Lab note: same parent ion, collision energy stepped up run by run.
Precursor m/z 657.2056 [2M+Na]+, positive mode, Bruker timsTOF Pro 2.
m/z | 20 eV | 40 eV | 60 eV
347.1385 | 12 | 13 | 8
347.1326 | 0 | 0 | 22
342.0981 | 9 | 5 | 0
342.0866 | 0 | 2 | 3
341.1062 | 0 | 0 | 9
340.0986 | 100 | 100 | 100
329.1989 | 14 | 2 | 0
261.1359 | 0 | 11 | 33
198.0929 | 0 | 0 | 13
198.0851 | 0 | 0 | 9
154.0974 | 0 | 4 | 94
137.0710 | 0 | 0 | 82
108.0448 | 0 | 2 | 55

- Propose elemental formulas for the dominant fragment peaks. 340.0986 C17H19NNaO3S+, 108.0448 C6H6NO+
- Candidate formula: C17H19NO3S
- Name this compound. 2-{[(5-methylthiophen-2-yl)formamido]methyl}-2-phenylbutanoic acid
- Please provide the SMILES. CCC(CNC(=O)c1ccc(C)s1)(C(=O)O)c1ccccc1
